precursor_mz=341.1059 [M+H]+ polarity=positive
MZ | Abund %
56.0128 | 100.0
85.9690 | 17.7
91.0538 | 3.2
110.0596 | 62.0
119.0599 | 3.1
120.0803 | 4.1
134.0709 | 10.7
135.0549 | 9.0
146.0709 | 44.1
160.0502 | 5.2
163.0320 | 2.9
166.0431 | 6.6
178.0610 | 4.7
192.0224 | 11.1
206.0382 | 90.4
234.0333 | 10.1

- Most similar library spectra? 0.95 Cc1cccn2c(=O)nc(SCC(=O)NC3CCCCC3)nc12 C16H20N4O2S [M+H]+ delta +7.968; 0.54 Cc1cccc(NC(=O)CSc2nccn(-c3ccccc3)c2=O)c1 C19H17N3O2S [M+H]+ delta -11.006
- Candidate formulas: C17H16N4O2S (-2.3 ppm), C17H13F5N2 (-3.7 ppm), C16H21Cl2F3 (+4.1 ppm), C25H12N2 (-4.2 ppm), C9H14F6N4O3 (+4.7 ppm); 46 CHNOPSFCl formulas within 5 ppm
- What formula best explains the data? C17H16N4O2S
- Identify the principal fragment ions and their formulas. 206.0382 C9H8N3OS+, 192.0224 C8H6N3OS+, 56.0128 C2H2NO+
- Please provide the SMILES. Cc1cccn2c(=O)nc(SCC(=O)N(C)c3ccccc3)nc12
- Which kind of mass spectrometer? Orbitrap ID-X
- Energy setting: 60% (normalized)
